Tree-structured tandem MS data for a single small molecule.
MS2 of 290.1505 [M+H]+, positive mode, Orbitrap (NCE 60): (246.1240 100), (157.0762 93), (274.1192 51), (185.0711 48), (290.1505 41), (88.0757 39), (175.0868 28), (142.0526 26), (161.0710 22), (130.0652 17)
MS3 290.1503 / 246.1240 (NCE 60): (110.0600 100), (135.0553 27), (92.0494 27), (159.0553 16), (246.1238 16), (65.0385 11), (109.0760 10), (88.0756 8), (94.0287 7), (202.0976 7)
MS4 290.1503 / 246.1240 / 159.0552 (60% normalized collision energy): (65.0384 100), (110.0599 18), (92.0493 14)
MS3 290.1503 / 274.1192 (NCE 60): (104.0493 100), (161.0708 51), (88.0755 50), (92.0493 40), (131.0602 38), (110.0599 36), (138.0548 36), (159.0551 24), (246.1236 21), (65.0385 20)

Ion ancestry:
C15H20N3O3+, minus C2H4O gives C13H16N3O2+, minus C4H9NO gives C9H7N2O+
C15H20N3O3+, minus CH4 gives C14H16N3O3+
Formula	C15H19N3O3
Smiles	Cc1cc(C(C)O)c2nc(N3CCOCC3)cc(=O)n2c1
